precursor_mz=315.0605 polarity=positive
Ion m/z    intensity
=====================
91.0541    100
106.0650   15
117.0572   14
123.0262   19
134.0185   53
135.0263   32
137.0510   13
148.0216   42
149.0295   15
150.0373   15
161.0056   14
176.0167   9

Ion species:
[M+H]+
If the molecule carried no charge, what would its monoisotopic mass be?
314.0525
Molecular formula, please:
C16H11FN2O2S
Major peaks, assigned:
176.0167 C9H6NOS+
Give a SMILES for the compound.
O=C(O)c1cccc(-c2csc(Nc3ccccc3F)n2)c1
Compound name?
NF-kappaBeta activator 1
Which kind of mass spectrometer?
Orbitrap ID-X
Which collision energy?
NCE 60
